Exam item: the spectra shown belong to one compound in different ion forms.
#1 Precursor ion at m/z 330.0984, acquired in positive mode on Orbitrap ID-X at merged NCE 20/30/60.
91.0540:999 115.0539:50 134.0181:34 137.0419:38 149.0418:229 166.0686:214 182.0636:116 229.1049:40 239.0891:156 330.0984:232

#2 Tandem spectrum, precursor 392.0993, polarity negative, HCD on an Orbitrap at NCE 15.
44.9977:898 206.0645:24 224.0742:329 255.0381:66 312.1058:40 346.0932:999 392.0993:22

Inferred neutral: 347.1017 from 330.0984 as [M+H-H2O]+, 347.1011 from 392.0993 as [M+HCOO]-
FORMULA	C18H21NO2S2
FRAGMENTS	from the [M+HCOO]- precursor, 346.0932 C18H20NO2S2-, 255.0381 C11H13NO2S2-, 224.0742 C11H14NO2S-
SMILES	O=C(CSCc1ccccc1)NCC1(O)CCCc2sccc21
